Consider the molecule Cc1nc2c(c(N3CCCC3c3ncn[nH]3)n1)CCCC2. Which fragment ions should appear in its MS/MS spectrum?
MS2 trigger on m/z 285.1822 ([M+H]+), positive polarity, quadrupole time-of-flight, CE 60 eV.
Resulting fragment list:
108.082 33
122.073 30
135.093 61
147.092 24
160.088 28
162.103 54
176.119 100
Collision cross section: 165.8
